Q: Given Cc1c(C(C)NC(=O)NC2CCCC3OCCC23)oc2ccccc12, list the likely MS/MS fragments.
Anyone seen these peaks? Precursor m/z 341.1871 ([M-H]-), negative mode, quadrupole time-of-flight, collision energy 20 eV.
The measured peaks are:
strong (>30%): 174.092 341.187
medium (5-30%): 133.065 200.070
weak (<5%): 209.128 221.128
Ion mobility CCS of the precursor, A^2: 190.3
